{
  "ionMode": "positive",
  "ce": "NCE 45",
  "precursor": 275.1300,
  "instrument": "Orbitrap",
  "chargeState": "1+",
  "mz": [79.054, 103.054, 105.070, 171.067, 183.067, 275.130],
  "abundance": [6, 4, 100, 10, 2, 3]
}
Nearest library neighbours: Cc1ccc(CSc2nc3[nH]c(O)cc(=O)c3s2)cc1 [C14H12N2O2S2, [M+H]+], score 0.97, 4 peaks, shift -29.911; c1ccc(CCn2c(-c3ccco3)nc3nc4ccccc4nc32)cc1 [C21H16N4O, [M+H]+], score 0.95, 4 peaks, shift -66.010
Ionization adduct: [M+H]+
Formula: C17H14N4
How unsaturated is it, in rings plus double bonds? 13
Elucidated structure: N#Cc1ccc2ncnc(NCCc3ccccc3)c2c1
Compound: Senexin A
